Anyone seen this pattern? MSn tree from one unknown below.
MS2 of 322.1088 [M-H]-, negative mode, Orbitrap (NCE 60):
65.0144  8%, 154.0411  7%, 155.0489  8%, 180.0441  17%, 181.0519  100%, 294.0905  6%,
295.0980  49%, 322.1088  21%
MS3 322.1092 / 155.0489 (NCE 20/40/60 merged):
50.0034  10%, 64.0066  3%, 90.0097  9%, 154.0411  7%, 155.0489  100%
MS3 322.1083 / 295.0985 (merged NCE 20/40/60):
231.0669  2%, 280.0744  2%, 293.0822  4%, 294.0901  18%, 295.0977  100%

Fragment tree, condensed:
C20H12N5-, minus CHN gives C19H11N4-
formula	C20H13N5
name	iFSP1
smiles	Cc1ccc(-c2c(C#N)c(N)n3c(nc4ccccc43)c2C#N)cc1
